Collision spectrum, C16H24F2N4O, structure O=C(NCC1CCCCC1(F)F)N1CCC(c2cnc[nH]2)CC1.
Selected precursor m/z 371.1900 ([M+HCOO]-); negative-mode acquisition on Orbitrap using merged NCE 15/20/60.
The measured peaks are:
# m/z, Relative intensity
44.9977, 50
148.0874, 3
150.1030, 100
325.1840, 62
371.1899, 3
